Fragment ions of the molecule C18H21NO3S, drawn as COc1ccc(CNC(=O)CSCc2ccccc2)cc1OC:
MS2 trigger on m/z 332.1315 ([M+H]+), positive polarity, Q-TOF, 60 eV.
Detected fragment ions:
Ion m/z,I(rel)
77.0394,0.10
79.0549,0.09
80.0620,0.06
89.0391,0.06
90.0470,0.15
91.0548,0.38
105.0340,0.13
106.0420,0.18
107.0499,1.00
118.0417,0.07
135.0446,0.30
151.0758,0.89
Collision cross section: 176.6
